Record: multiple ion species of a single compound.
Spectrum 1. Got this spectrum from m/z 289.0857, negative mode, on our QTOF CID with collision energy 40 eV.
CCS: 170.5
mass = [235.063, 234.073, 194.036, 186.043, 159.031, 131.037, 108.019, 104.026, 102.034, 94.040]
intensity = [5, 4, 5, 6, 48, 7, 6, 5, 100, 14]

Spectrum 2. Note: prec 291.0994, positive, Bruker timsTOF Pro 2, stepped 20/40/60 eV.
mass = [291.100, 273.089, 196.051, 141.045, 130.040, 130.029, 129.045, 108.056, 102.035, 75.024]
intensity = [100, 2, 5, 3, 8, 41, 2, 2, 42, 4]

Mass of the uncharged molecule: 290.0930 from 289.0857 as [M-H]-; 290.0921 from 291.0994 as [M+H]+.
1. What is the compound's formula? C15H10N6O
2. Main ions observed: from the [M+H]+ precursor, 196.051 C11H6N3O+; 130.040 C7H4N3+; 130.029 C8H4NO+; 102.035 C7H4N+; 75.024 C6H3+
3. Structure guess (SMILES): c1(-n2cc(NC(=O)c3ccc(C#N)cc3)cn2)ncccn1
